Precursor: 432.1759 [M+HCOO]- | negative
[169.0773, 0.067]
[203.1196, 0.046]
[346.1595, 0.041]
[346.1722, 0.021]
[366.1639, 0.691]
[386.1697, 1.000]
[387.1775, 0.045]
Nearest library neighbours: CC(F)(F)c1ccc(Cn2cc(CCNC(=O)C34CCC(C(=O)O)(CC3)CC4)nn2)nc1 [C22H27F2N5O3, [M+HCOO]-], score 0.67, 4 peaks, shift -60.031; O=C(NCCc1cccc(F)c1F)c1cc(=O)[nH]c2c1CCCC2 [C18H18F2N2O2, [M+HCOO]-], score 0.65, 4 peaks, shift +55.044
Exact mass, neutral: 387.1770
Formula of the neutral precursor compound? C18H24F3N3O3
In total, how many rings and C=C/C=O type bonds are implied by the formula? 7
Write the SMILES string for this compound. O=C(NC1CCN(C(=O)c2ccco2)CC1)C1CCCN(CC(F)(F)F)C1
Annotated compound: N-[1-(furan-2-carbonyl)piperidin-4-yl]-1-(2,2,2-trifluoroethyl)piperidine-3-carboxamide
Instrument: Bruker timsTOF Pro 2
Collision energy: 20/40/60 eV combined
Collision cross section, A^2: 202.6
